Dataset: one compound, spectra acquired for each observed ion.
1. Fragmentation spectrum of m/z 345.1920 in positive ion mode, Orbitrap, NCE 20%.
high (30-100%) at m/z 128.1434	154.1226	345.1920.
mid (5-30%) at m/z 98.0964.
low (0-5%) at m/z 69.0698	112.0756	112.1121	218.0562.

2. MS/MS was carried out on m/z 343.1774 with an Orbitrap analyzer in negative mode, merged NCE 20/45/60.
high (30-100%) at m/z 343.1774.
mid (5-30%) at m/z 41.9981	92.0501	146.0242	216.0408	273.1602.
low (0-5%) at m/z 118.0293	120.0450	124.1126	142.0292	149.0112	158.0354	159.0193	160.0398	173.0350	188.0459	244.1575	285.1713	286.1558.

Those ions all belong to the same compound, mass 344.1847 from 345.1920 as [M+H]+, 344.1847 from 343.1774 as [M-H]-.
1. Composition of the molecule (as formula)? C18H24N4O3
2. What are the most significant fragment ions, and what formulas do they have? from the [M-H]- precursor, 273.1602 C16H21N2O2-, 216.0408 C10H6N3O3-, 146.0242 C8H4NO2-, 92.0501 C6H6N-, 41.9981 CNO-
3. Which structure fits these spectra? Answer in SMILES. CC1CCN(C(=O)Nc2ccc(C3=NNC(=O)CO3)cc2)CC1(C)C
